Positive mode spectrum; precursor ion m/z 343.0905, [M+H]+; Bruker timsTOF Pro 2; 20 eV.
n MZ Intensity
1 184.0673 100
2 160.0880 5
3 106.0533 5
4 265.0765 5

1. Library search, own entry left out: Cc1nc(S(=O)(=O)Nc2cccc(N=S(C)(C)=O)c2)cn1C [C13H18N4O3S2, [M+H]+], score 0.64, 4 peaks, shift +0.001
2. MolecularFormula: C13H18N4O3S2
3. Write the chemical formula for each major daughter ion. 184.0673 C8H12N2OS+
4. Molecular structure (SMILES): Cc1nc(S(=O)(=O)Nc2ccc(N=S(C)(C)=O)cc2)cn1C
